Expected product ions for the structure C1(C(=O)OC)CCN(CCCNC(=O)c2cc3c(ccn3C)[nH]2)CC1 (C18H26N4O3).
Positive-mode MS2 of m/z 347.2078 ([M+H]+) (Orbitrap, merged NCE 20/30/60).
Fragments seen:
strong (>30%): 147.0550 204.1131 227.1391 347.2077
medium (5-30%): 119.0600 156.1015 184.1331 201.1596
